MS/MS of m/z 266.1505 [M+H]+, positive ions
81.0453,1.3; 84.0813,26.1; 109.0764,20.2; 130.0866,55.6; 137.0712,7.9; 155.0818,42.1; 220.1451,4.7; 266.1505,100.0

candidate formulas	C13H19N3O3 (+2.2 ppm), C11H24NO4P (-4.0 ppm), C11H16FN7 (-7.2 ppm); 10 CHNOPSFCl formulas within 10 ppm
formula	C13H19N3O3
fragments	220.1451 C12H18N3O+, 137.0712 C7H9N2O+, 130.0866 C6H12NO2+, 109.0764 C6H9N2+, 84.0813 C5H10N+
neutral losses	CH2O2 (formic acid (or H2O + CO)) to 220.1451
smiles	CCn1cc(CC(=O)N2CCCCC2C(=O)O)cn1
instrument	Bruker timsTOF Pro 2
collision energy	20 eV
ccs	166.9
